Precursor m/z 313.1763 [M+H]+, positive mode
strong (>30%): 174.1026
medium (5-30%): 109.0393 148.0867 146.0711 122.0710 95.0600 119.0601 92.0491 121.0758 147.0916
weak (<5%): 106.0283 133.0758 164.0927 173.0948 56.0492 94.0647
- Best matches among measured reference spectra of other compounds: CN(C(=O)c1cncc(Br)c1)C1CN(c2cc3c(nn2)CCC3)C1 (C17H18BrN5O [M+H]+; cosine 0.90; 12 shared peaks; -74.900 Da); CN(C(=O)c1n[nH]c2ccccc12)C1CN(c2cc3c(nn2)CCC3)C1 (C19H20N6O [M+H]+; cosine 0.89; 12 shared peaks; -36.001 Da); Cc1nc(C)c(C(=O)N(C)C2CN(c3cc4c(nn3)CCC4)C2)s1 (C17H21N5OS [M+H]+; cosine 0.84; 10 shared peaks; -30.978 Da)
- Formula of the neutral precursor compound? C16H20N6O
- Main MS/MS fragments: 174.1026 C10H12N3+; 148.0867 C8H10N3+; 146.0711 C8H8N3+; 122.0710 C6H8N3+; 121.0758 C7H9N2+; 119.0601 C7H7N2+; 109.0393 C5H5N2O+; 95.0600 C5H7N2+
- Propose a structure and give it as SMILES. CN(C(=O)c1ccnn1C)C1CN(c2cc3c(nn2)CCC3)C1
- MS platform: Orbitrap ID-X
- Collision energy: NCE 60%
